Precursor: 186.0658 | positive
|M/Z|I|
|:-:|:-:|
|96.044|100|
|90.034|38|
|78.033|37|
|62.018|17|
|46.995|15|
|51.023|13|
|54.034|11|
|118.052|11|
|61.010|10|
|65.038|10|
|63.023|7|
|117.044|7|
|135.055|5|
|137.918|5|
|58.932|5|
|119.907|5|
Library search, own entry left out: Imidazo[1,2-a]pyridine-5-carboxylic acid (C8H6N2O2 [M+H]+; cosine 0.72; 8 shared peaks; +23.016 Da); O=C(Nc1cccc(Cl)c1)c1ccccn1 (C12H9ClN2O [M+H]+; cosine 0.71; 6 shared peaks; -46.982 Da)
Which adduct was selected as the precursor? [M+H-H2O]+
Monoisotopic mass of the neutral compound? 203.0695
Which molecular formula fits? C10H9N3O2
Annotated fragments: 78.033 C5H4N+, 63.023 C5H3+
Which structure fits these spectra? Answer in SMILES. Cc1cc(C(=O)O)nn1-c1ccccn1
MS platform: Orbitrap ID-X
Which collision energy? 60% (normalized)
